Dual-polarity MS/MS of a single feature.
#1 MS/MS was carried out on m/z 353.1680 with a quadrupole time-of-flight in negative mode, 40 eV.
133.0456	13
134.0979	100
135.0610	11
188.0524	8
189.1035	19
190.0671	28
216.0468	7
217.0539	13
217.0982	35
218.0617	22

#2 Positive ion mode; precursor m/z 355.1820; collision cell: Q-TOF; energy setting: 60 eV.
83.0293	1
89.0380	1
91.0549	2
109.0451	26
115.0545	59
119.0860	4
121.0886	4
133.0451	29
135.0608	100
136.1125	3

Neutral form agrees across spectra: 354.1753 from 353.1680 as [M-H]-; 354.1747 from 355.1820 as [M+H]+.
{"formula": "C21H23FN2O2", "fragments": "from the [M+H]+ precursor, 135.0608 C9H8F+, 133.0451 C9H6F+, 119.0860 C9H11+, 115.0545 C9H7+, 109.0451 C7H6F+", "smiles": "Cc1cc(C)c(NC(=O)CNC(=O)C2(c3ccc(F)cc3)CC2)c(C)c1"}
